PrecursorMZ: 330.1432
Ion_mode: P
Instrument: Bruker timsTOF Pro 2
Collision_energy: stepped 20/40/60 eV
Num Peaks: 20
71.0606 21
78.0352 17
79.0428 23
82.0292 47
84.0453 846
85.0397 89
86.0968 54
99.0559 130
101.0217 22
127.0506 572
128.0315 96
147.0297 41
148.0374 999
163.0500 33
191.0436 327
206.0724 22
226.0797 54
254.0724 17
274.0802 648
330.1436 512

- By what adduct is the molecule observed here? [M+H]+
- What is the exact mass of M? 329.1351
- Composition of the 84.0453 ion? C4H6NO+
- Deduce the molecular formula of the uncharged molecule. C15H18F3N3O2
- Total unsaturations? 7
- Predicted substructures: amide, lactam, pyridine, trifluoromethyl
- Assigned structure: c1(C(=O)NC2CC(=O)N(C(C)(C)C)C2)ccncc1C(F)(F)F
